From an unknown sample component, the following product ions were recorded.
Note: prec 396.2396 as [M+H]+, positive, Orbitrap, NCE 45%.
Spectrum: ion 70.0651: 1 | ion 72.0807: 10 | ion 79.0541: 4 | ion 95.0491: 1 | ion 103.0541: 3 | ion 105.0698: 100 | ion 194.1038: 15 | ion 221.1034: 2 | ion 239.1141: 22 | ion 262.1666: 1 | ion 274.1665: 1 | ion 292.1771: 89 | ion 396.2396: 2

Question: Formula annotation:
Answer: C22H29N5O2
Question: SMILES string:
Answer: O=C(c1nnc(N2CCC3(CCOC3)C2)n1CCc1ccccc1)N1CCCC1
